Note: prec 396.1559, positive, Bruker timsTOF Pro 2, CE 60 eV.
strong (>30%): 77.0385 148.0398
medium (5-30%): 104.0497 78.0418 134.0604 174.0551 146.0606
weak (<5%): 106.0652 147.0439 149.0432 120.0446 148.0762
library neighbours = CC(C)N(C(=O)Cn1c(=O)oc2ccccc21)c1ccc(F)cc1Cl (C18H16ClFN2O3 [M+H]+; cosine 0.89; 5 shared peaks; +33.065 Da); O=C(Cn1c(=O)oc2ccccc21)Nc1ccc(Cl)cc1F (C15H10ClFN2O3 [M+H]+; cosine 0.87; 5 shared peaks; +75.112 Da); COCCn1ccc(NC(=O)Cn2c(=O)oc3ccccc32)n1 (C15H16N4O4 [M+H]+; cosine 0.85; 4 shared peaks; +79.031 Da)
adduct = [M+H]+
neutral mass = 395.1481
formula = C21H21N3O5
fragments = 174.0551 C10H8NO2+; 148.0398 C8H6NO2+; 134.0604 C8H8NO+; 104.0497 C7H6N+; 77.0385 C6H5+
diagnostic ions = 77.0385 = phenyl
smiles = CCCNC(=O)C1CN(C(=O)Cn2c(=O)oc3ccccc32)c2ccccc2O1
